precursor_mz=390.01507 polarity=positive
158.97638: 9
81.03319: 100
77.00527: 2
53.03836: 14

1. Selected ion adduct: [M+H]+
2. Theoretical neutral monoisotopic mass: 389.0078
3. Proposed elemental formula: C16H17Cl2NO2S2
4. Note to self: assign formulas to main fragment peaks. 158.97638 C7H5Cl2+, 81.03319 C5H5O+, 53.03836 C4H5+
5. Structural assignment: O=C(CSCc1c(Cl)cccc1Cl)NCCSCc1ccco1
6. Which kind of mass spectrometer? Orbitrap ID-X
7. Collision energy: NCE 60
